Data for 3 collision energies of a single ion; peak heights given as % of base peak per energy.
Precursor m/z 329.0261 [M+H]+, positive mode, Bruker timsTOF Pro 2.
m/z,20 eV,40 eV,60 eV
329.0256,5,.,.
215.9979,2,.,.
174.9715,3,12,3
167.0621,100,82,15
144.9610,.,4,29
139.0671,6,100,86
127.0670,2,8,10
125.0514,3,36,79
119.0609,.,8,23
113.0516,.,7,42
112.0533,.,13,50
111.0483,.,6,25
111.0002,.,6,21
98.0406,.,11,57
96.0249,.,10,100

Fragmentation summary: 174.9715 C7H5Cl2O+; 144.9610 C6H3Cl2+; 139.0671 C7H8FN2+; 125.0514 C6H6FN2+; 119.0609 C7H7N2+; 113.0516 C5H6FN2+; 98.0406 C5H5FN+; 96.0249 C5H3FN+. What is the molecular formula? C14H11Cl2FN2O2. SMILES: CN(C(=O)COc1ccc(Cl)cc1Cl)c1ncccc1F. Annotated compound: 2-(2,4-dichlorophenoxy)-N-(3-fluoropyridin-2-yl)-N-methylacetamide.
